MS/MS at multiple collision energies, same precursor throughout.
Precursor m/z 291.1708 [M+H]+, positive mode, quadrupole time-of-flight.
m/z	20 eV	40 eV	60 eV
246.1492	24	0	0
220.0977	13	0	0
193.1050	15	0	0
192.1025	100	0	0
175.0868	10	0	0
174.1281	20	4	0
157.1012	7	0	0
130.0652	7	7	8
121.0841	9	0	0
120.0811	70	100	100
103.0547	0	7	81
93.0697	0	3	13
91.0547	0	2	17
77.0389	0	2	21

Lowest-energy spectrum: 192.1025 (C11H14NO2+) on top. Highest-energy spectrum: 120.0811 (C8H10N+) on top.
FORMULA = C16H22N2O3
SMILES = CC(OCC1CC1)C(=O)NC(Cc1ccccc1)C(N)=O
